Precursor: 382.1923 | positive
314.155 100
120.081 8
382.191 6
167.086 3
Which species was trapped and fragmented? [M+H]+. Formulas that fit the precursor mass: C25H23N3O (+2.4 ppm), C16H29ClFN3O4 (+5.1 ppm), C20H23F4N3 (+5.8 ppm), C14H28F5N3OS (-6.0 ppm); 60 CHNOPSFCl formulas within 10 ppm. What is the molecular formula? C25H23N3O. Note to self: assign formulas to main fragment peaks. 314.155 C22H20NO+; 120.081 C8H10N+. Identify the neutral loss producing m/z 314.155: C3H4N2. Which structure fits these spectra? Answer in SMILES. O=C(NCc1ccc(Cn2cccn2)cc1)C(c1ccccc1)c1ccccc1. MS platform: Bruker timsTOF Pro 2. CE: 20 eV. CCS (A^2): 189.6.
